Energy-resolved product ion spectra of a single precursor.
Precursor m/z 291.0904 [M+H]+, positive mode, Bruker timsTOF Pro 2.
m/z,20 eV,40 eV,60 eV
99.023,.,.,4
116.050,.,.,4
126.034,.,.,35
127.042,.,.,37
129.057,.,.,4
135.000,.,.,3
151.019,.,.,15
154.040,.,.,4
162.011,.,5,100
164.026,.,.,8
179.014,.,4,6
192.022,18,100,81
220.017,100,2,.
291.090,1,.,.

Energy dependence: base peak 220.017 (C11H7ClNO2+) at low CE -> 162.011 (C9H5ClN+) at high CE.
{"formula": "C15H15ClN2O2", "smiles": "O=C(COc1ccc(Cl)c2cccnc12)N1CCCC1", "name": "2-[(5-chloroquinolin-8-yl)oxy]-1-(pyrrolidin-1-yl)ethan-1-one"}
